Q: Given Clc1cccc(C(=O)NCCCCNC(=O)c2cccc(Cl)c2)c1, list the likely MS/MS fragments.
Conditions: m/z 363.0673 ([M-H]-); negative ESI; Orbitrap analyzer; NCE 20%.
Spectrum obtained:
strong (>30%): 363.066
medium (5-30%): 154.006
weak (<5%): 208.053 41.998
